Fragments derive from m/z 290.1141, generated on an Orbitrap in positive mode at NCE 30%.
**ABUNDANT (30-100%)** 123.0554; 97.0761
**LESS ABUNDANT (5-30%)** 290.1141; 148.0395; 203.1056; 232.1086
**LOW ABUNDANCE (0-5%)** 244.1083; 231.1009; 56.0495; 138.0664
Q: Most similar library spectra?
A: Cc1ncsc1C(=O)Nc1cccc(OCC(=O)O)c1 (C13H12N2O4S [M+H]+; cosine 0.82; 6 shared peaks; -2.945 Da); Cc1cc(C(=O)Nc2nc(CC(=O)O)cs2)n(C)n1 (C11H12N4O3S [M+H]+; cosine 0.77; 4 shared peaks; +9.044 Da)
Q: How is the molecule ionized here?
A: [M+H]+
Q: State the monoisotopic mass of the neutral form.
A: 289.1063
Q: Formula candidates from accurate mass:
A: C14H15N3O4 (+2.0 ppm), C11H16FN3O5 (-2.0 ppm), C9H16ClN7O2 (+4.9 ppm); 18 CHNOPSFCl formulas within 5 ppm
Q: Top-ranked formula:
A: C14H15N3O4
Q: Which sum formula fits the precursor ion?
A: C14H16N3O4+
Q: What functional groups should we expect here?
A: carboxylic acid, amide, benzene ring, pyrazole
Q: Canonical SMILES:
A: c1ccc(OCC(=O)O)cc1NC(=O)c1cc(C)nn1C
Q: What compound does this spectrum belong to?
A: 2-[3-(1,3-dimethyl-1H-pyrazole-5-amido)phenoxy]acetic acid
